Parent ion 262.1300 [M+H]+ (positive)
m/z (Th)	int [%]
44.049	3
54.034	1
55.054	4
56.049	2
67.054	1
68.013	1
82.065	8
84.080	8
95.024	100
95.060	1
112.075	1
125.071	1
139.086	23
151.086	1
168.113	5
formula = C12H15N5O2
fragments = 168.113 C8H14N3O+; 139.086 C7H11N2O+; 95.024 C4H3N2O+; 84.080 C5H10N+; 82.065 C5H8N+
smiles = Cc1noc(C2CCCN(C(=O)c3cn[nH]c3)C2)n1
instrument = Orbitrap ID-X
collision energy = 60% (normalized)
